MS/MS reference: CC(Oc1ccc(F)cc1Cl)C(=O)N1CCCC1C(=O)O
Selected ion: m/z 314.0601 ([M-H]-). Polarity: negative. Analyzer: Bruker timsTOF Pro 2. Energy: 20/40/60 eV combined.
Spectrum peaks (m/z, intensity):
- major [above 30% of base peak]: 144.9867 [C6H3ClFO-]
- moderate [5-30%]: 314.0598 [C14H14ClFNO4-] 198.9965 [C9H5ClFO2-] 109.0096 [C6H2FO-]
- minor [below 5%]: 89.0033 [C6HO-]
